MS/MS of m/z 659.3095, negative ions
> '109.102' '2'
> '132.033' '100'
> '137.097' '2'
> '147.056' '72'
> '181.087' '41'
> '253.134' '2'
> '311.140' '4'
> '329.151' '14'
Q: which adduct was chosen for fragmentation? [2M-H]-
Formula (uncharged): C18H22N2O4
Putative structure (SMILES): COc1ccc(C#N)cc1NC(=O)CC1(C(=O)O)CCCCCC1
Which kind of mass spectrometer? Bruker timsTOF Pro 2
Which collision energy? 60 eV
Collision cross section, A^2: 255.2
